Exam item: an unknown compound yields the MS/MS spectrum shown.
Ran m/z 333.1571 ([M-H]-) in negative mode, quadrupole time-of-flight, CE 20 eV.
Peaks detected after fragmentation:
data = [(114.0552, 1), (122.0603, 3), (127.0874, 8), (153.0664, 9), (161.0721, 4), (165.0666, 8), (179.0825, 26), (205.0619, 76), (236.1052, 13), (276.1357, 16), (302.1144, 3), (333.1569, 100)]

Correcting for [M-H]-, the parent compound comes out at 333.1571 + 1.0073 = 334.1644 Da.
Q: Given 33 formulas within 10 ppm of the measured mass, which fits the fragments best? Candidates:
C8H24ClFN8O3 0.0 ppm, 84%
C16H22N4O4 +0.8 ppm, 100%
C11H23ClN8O2 +3.4 ppm, 98%
The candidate C16H22N4O4 wins on explained fragment intensity; error +0.8 ppm, RDBE 8.
Which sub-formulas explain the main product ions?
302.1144 C15H16N3O4-, loss of methylamine (CH5N)
276.1357 C14H18N3O3-, loss of C2H3NO
236.1052 C11H14N3O3-, loss of C5H7NO
205.0619 C10H9N2O3-, loss of C6H12N2O
179.0825 C9H11N2O2-, loss of C7H10N2O2
165.0666 C8H9N2O2-, loss of C8H12N2O2
161.0721 C9H9N2O-, loss of C7H12N2O3
153.0664 C7H9N2O2-, loss of C9H12N2O2
127.0874 C6H11N2O-, loss of C10H10N2O3
Cleaved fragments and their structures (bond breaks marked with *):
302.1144 *C(=O)C1CCCN1C(=O)CNC(=O)c1cc(C)nc(OC)c1
276.1357 *C1CCCN1C(=O)CNC(=O)c1cc(C)nc(OC)c1
236.1052 *CN(*)C(=O)CNC(=O)c1cc(C)nc(OC)c1
205.0619 *C(=O)CNC(=O)c1cc(C)nc(OC)c1
Candidate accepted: c1c(C(=O)NCC(=O)N2CCCC2C(=O)NC)cc(C)nc1OC, C16H22N4O4.
